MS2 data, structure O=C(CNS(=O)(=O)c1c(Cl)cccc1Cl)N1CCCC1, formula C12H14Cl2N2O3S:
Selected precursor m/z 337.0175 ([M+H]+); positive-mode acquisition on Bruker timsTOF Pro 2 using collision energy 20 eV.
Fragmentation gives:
70.0652;2
72.0808;10
98.0602;15
127.0865;4
134.0271;2
163.0538;4
191.0491;100
208.9232;4
237.9497;5
337.0177;61
